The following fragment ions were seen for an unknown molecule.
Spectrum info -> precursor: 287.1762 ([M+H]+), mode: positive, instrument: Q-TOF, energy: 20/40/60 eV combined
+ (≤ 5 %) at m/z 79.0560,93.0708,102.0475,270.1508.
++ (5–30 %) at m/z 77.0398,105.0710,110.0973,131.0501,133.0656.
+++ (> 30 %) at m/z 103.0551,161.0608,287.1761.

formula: C17H22N2O2
smiles: NC1CC(NC(=O)c2cccc3c2CCOC3)C12CCC2
